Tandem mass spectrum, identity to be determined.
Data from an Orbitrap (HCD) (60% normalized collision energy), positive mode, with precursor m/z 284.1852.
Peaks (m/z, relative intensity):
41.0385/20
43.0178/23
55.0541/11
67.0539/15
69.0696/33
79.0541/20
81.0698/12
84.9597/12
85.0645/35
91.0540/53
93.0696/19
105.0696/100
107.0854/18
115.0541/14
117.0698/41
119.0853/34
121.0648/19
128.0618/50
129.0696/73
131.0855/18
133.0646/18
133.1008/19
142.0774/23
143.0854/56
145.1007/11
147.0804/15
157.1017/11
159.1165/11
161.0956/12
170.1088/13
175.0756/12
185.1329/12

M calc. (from [M+NH4]+): 284.1852 - 18.0338 = 266.1514 Da
Of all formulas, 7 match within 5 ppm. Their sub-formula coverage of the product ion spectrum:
C15H22O4 -1.6 ppm, 52%
C9H23N4O3P +2.2 ppm, 43%
C16H23FS +3.5 ppm, 52%
Fragment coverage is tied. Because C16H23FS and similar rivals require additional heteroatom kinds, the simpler C15H22O4 is chosen (-1.6 ppm; RDBE 5).
What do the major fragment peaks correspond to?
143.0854 C11H11+, loss of C4H15NO4
129.0696 C10H9+, loss of C5H17NO4
128.0618 C10H8+, loss of C5H18NO4
119.0853 C9H11+, loss of C6H15NO4
117.0698 C9H9+, loss of C6H17NO4
105.0696 C8H9+, loss of C7H17NO4
91.0540 C7H7+, loss of C8H19NO4
85.0645 C5H9O+, loss of C10H17NO3
69.0696 C5H9+, loss of C10H17NO4; prenyl cation
Annotated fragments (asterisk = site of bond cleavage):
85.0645 *C(C)CCCO
69.0696 *CCCC(*)C
Natural-product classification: Terpenoids; Sesquiterpenoids; Germacrane sesquiterpenoids
Our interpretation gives britannilactone (C15H22O4): C=C1C(=O)OC2CC(C)=C(C(C)CCCO)C(O)C12
